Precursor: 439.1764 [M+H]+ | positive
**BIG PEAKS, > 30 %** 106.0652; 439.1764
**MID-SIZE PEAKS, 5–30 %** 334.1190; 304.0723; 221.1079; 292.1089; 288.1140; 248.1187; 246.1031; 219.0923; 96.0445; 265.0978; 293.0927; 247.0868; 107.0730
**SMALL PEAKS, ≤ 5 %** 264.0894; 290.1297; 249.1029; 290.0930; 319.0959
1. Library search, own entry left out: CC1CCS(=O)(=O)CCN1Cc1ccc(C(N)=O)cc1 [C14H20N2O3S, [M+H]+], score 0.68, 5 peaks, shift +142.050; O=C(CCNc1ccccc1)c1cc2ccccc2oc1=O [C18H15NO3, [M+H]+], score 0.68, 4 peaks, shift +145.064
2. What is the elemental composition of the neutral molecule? C26H22N4O3
3. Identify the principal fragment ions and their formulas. 334.1190 C19H16N3O3+, 292.1089 C17H14N3O2+, 288.1140 C18H14N3O+, 221.1079 C15H13N2+, 106.0652 C7H8N+
4. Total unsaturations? 18
5. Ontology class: Substituted pyrroles
6. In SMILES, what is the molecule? c1cc(-c2cn(C(C)c3ccccn3)c3cc(-c4c(C)noc4C)cnc23)ccc1C(=O)O
7. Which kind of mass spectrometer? Orbitrap ID-X
8. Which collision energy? NCE 15/20/45/60 merged
